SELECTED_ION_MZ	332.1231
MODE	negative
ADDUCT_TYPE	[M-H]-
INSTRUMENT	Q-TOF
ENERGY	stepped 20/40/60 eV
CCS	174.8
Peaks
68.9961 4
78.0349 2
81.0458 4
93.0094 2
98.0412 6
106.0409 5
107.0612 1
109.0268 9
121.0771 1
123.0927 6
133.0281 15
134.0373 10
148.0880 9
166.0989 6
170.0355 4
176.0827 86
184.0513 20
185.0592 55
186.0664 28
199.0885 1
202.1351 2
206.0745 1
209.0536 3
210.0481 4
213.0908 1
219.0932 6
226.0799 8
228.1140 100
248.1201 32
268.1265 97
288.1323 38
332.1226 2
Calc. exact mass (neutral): 333.1300. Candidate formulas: C14H18F3N3O3 (+1.1 ppm), C12H20F5N3S (+1.7 ppm), C10H17F2N9S (+2.4 ppm), C10H25FN3O4PS (+4.9 ppm), C22H17F2N (-7.6 ppm); 54 CHNOPSFCl formulas within 10 ppm. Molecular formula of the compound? C14H18F3N3O3. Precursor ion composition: C14H17F3N3O3-. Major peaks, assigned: 288.1323 C13H17F3N3O-; 268.1265 C13H16F2N3O-; 248.1201 C13H15FN3O-; 228.1140 C13H14N3O-; 176.0827 C9H10N3O-. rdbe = 6. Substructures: carboxylic acid; amide; pyrrolidine; pyrazole; trifluoromethyl. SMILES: Cc1c(C(=O)N2CCC(C(=O)O)(C(F)(F)F)C2)cnn1C(C)C.
